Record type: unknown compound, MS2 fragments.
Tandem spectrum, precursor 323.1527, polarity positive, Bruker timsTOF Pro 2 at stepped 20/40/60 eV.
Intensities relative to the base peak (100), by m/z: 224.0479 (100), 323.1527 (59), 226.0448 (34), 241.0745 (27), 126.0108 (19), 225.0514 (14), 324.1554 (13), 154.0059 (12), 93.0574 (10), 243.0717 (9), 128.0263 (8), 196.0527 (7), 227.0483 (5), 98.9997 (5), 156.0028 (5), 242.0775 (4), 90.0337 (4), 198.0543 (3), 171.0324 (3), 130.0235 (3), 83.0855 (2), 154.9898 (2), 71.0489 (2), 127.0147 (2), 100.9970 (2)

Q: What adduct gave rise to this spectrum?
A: [M+H]+
Q: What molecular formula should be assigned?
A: C17H23ClN2O2
Q: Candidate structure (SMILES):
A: CCCC(=O)Nc1ccc(Cl)c(C(=O)NC2CCCCC2)c1
